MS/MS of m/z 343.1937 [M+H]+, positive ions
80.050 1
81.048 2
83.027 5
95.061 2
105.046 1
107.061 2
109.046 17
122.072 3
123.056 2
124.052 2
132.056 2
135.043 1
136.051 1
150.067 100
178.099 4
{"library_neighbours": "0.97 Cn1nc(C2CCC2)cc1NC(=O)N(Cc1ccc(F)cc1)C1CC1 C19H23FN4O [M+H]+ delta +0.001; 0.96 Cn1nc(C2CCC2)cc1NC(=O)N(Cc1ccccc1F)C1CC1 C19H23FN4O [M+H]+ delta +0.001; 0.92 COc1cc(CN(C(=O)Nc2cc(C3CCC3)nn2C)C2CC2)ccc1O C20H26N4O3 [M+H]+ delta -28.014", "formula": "C19H23FN4O", "precursor_ion": "C19H24FN4O+", "fragments": "178.099 C9H12N3O+; 150.067 C7H8N3O+; 109.046 C7H6F+", "diagnostic_ions": "109.046 = fluorobenzyl", "smiles": "Cn1nc(C2CCC2)cc1NC(=O)N(Cc1cccc(F)c1)C1CC1", "instrument": "Bruker timsTOF Pro 2", "collision_energy": "60 eV", "ccs": "189.3"}
